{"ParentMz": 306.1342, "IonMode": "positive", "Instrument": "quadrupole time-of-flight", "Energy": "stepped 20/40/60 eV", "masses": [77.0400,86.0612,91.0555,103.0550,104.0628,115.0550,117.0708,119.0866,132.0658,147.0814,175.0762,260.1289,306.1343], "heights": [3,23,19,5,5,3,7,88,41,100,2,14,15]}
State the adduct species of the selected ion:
[M+H]+
Q: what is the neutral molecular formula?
C16H19NO5
Major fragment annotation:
147.0814 C10H11O+, 132.0658 C5H10NO3+, 119.0866 C9H11+, 91.0555 C7H7+, 86.0612 C4H8NO+
Any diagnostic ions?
91.0555 = benzyl/tropylium, 77.0400 = phenyl
Q: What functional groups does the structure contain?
carboxylic acid; amide; benzene ring; morpholine
Structure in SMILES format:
O=C(C1Cc2cc(C)c(C)cc2O1)N1CCOCC1C(=O)O
